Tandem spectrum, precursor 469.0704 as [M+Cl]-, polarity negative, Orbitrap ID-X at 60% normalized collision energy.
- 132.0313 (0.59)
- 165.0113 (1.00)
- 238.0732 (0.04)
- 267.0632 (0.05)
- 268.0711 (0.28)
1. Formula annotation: C17H18N6O6S
2. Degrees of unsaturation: 12
3. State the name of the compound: NBTGR
4. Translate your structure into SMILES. O=[N+]([O-])c1ccc(CSc2nc(N)nc3c2ncn3C2OC(CO)C(O)C2O)cc1
